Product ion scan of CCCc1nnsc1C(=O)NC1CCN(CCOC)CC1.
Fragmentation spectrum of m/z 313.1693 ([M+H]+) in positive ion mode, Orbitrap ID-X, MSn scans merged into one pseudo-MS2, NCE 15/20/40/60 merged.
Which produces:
strong (>30%): 142.1225 [C8H16NO+] 285.1632
medium (5-30%): 55.0541 [C4H7+] 56.0493 [C3H6N+] 58.0650 [C3H8N+] 59.0490 [C3H7O+] 65.0383 [C5H5+] 82.0649 [C5H8N+] 84.0805 [C5H10N+] 84.9741 88.0755 [C4H10NO+] 98.0962 [C6H12N+] 99.0260 110.0962 [C7H12N+] 127.0211 140.1068 [C8H14NO+] 159.1491 [C8H19N2O+] 185.1284 [C9H17N2O2+] 210.0948 313.1691 [C14H25N4O2S+]
